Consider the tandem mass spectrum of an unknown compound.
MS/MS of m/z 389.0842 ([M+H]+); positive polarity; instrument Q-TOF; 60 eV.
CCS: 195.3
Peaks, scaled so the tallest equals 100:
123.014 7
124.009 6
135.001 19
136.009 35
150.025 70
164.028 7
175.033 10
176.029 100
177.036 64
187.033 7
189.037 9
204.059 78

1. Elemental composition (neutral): C18H17ClN4O2S
2. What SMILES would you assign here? c1(OC)cc(NC(=O)C2CCCN2c2ncnc3sccc23)ccc1Cl
